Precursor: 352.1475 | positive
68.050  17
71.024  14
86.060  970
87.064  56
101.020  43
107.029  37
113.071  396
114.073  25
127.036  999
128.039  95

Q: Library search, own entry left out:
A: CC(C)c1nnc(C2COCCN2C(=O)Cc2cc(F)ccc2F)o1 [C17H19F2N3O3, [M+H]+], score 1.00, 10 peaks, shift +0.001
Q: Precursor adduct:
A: [M+H]+
Q: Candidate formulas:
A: C17H19F2N3O3 (+2.2 ppm), C15H21F4N3S (+2.8 ppm), C8H24F2N7O2PS (-4.5 ppm), C17H19F6N (-5.5 ppm); 64 CHNOPSFCl formulas within 10 ppm
Q: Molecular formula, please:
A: C17H19F2N3O3
Q: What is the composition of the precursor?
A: C17H20F2N3O3+
Q: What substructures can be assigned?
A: amide, benzene ring, morpholine, aryl fluoride
Q: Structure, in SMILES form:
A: CC(C)c1nnc(C2COCCN2C(=O)Cc2ccc(F)cc2F)o1
Q: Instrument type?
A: Bruker timsTOF Pro 2
Q: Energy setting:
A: 60 eV
Q: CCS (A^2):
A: 177.5
